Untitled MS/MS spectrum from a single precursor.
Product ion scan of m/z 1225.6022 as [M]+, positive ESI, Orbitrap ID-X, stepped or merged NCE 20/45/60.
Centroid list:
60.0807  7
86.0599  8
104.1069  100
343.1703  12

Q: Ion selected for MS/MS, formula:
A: C63H85N8O17+
Q: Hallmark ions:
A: 104.1069 = choline, 60.0807 = protonated trimethylamine
Q: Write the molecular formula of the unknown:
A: C63H85N8O17+
Q: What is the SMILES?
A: CCCCCOc1ccc(-c2ccc(-c3ccc(C(=O)NC4CC(O)C(OCC[N+](C)(C)C)NC(=O)C5C(O)C(C)CN5C(=O)C(C(C)O)NC(=O)C(C(O)C(O)c5ccc(O)cc5)NC(=O)C5CC(O)CN5C(=O)C(C(C)O)NC4=O)cc3)cc2)cc1
Q: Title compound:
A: Rezafungin
